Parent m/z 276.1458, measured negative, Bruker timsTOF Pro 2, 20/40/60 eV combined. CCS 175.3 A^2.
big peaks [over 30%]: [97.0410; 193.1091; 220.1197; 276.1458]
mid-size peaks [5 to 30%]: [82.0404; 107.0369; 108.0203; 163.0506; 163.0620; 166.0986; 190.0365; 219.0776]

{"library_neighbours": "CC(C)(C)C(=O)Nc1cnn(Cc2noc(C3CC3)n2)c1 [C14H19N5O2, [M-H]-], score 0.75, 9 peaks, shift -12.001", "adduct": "[M-H]-", "formula": "C13H19N5O2", "precursor_ion": "C13H18N5O2-", "fragments": "220.1197 C10H14N5O-, 190.0365 C7H4N5O2-, 97.0410 C4H5N2O-", "smiles": "n1oc(CC)nc1Cn1cc(NC(=O)C(C)(C)C)cn1"}
